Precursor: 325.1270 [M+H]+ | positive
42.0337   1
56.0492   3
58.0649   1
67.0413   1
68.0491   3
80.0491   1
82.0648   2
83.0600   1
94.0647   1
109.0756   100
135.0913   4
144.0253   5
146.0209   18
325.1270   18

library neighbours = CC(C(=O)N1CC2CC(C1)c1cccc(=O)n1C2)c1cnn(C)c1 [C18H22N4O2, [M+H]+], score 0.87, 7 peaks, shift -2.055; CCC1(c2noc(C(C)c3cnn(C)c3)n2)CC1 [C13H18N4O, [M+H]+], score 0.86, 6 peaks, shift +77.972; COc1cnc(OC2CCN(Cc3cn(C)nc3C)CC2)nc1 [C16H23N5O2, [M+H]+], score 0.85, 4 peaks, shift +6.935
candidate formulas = C15H15F3N4O (-0.2 ppm), C17H19ClF2N2 (-2.3 ppm), C18H14F2N4 (+3.3 ppm), C8H12F4N10 (+4.5 ppm); 28 CHNOPSFCl formulas within 5 ppm
formula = C15H15F3N4O
precursor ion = C15H16F3N4O+
fragments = 146.0209 C6H3F3N+; 135.0913 C8H11N2+; 109.0756 C6H9N2+; 68.0491 C4H6N+
groups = amide, pyridine, pyrazole, trifluoromethyl
smiles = Cn1ncc2c1CCCN(C(=O)c1ncccc1C(F)(F)F)C2
instrument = Orbitrap ID-X
collision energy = NCE 20/30/60 merged
